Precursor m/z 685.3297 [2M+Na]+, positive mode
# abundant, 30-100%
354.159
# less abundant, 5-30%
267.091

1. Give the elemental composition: C18H22FN3O2
2. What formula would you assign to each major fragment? 354.159 C18H22FN3NaO2+; 267.091 C14H13FN2NaO+
3. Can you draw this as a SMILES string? CN(C)C(=O)CC1(O)CCCN(c2nccc3ccc(F)cc23)C1
4. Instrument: Bruker timsTOF Pro 2
5. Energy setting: stepped 20/40/60 eV
6. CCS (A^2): 256.5
